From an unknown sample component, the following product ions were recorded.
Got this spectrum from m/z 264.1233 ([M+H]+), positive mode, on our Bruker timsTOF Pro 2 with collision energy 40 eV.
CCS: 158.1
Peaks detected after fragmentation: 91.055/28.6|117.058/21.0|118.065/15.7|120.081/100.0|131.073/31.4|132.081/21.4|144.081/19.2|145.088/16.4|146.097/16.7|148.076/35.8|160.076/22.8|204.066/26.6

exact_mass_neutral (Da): 263.1158. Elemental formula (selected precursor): C14H18NO4+. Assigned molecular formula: C14H17NO4. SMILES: Cc1c(C(=O)O)cccc1N(C)C(=O)C1CCOC1.
